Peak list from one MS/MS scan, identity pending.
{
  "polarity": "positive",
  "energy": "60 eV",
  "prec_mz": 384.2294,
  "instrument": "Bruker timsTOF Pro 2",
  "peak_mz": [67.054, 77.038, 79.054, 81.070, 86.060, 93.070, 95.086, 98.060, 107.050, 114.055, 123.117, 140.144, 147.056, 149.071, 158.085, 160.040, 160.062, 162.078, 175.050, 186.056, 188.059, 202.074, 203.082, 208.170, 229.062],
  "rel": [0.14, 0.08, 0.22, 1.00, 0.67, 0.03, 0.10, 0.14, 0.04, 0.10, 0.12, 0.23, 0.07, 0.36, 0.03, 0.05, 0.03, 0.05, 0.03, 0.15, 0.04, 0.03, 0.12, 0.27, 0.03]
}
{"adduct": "[M+H]+", "formula": "C22H29N3O3", "smiles": "COc1ccc(-c2noc(CCCC(=O)N3CCCC4CCCCC43)n2)cc1", "name": "1-(decahydroquinolin-1-yl)-4-[3-(4-methoxyphenyl)-1,2,4-oxadiazol-5-yl]butan-1-one"}
